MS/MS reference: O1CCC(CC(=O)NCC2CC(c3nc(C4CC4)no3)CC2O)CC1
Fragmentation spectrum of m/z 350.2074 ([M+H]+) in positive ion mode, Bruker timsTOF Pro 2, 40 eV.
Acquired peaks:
DOMINANT [>30%]: 83.050 189.103 107.050 206.130
INTERMEDIATE [5-30%]: 79.055 127.076 224.140 124.076 77.039 122.060 177.103 81.070
Collision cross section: 183.9
